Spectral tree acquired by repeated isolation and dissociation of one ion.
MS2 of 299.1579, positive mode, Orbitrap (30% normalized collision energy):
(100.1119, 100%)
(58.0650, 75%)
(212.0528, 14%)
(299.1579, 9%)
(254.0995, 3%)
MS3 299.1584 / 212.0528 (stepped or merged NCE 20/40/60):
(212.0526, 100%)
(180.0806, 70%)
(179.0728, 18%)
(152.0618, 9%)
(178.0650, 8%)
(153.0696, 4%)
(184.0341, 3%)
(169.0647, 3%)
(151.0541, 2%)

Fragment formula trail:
C18H23N2S+, minus C5H13N gives C13H10NS+
Determine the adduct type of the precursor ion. [M+H]+
What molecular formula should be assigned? C18H22N2S
What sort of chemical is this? Phenothiazines
Enter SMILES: CC(CN(C)C)CN1c2ccccc2Sc2ccccc21
What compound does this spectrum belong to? trimeprazine
